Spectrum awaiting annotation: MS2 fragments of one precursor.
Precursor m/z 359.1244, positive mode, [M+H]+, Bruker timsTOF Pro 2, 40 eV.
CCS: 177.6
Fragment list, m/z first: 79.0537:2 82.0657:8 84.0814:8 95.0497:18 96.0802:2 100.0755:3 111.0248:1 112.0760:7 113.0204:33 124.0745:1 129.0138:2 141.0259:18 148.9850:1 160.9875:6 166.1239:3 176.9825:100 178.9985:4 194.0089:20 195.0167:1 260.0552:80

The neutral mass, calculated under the [M+H]+ assumption, is 359.1244 - 1.0073 = 358.1171 Da.
Taking C16H20F2N2O3S from the 101 candidates at 10 ppm (+2.4 ppm error, RDBE 7).
Consistent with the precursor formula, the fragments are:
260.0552 C11H12F2NO2S+, loss of C5H9NO
194.0089 C6H6F2NO2S+, loss of C10H15NO
176.9825 C6H3F2O2S+, loss of C10H18N2O
113.0204 C6H3F2+, loss of C10H18N2O3S
112.0760 C6H10NO+, loss of C10H11F2NO2S
84.0814 C5H10N+, loss of C11H11F2NO3S
82.0657 C5H8N+, loss of C11H13F2NO3S
Here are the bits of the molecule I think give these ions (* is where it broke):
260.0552 *C1(NS(=O)(=O)c2cccc(F)c2F)CCCC1
194.0089 *NS(=O)(=O)c1cccc(F)c1F
176.9825 *S(=O)(=O)c1cccc(F)c1F
113.0204 *c1cccc(F)c1F
The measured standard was N-(cyclopropylmethyl)-1-(2,3-difluorobenzenesulfonamido)cyclopentane-1-carboxamide (C16H20F2N2O3S), SMILES O=C(NCC1CC1)C1(NS(=O)(=O)c2cccc(F)c2F)CCCC1.
